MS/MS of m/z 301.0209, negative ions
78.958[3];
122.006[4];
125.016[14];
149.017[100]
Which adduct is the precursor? [M-H]-. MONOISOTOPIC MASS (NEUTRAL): 302.0281. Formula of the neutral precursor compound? C15H11ClN2OS. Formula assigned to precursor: C15H10ClN2OS-. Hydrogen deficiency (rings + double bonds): 11. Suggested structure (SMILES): O=C(Cc1ccccc1Cl)Nc1nc2ccccc2s1. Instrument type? Orbitrap ID-X. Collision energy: 60% (normalized).
